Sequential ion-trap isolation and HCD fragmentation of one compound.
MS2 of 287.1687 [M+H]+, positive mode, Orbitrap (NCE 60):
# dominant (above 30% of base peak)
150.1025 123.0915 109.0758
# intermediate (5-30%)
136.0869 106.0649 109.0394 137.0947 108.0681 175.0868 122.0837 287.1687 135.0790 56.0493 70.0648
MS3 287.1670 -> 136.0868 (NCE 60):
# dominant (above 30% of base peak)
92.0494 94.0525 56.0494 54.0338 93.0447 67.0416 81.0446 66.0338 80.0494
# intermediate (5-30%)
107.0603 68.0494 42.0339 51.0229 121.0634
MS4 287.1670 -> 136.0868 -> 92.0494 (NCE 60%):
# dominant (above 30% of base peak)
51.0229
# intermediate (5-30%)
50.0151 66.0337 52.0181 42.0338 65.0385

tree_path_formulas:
C13H21F2N4O+ -(C6H11F2NO)-> C7H10N3+ -(CH4N2)-> C6H6N+
- Give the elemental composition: C13H20F2N4O
- Structural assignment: CCc1cc(N2CCN(CC(F)(F)CO)CC2)ncn1
